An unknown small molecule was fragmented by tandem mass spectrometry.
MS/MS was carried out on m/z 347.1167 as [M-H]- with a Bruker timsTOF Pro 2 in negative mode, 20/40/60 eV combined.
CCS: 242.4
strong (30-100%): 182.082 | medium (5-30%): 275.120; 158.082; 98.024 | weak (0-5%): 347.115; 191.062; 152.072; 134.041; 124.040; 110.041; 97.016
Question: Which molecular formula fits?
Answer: C16H17FN4O4
Question: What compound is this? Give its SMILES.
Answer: n1(-c2ccc(F)cc2)cc(C(=O)N(CC(=O)O)C2CCOCC2)nn1
